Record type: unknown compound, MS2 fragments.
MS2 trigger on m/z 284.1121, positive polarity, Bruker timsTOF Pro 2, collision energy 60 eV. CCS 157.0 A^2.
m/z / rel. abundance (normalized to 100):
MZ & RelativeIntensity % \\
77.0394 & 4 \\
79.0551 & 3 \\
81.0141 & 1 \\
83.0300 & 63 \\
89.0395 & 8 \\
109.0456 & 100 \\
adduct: [M+H-H2O]+
formula: C14H20FNO3S
smiles: Cc1c(F)cccc1S(=O)(=O)N(C)CC1(O)CCCC1
